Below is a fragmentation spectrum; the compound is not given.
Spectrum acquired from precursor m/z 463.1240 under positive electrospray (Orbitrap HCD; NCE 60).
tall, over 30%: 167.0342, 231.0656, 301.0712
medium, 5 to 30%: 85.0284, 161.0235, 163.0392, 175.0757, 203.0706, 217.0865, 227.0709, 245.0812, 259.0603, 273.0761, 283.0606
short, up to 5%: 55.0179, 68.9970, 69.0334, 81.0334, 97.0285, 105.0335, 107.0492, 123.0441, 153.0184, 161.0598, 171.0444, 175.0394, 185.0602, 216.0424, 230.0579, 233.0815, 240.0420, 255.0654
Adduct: [M+H]+
Formula: C22H22O11
Smiles: COc1cc(O)c2c(=O)c(-c3ccc(O)cc3OC3OC(CO)C(O)C(O)C3O)coc2c1
